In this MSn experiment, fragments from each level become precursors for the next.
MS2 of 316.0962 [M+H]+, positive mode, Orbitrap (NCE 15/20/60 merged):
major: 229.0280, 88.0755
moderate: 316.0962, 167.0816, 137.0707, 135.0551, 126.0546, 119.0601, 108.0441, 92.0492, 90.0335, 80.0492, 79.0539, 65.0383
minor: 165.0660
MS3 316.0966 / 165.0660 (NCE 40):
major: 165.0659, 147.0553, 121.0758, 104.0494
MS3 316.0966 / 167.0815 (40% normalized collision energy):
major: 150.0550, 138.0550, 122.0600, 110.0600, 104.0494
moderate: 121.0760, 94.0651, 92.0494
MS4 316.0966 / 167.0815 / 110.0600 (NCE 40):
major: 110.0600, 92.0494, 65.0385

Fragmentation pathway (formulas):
C12H18N3O5S+, minus C4H9NO3S gives C8H9N2O2+
C12H18N3O5S+, minus C4H7NO3S gives C8H11N2O2+, minus C2H3NO gives C6H8NO+
Neutral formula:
C12H17N3O5S
Tentative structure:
O=C(O)c1cccc(CCNS(=O)(=O)N2CCOCC2)n1
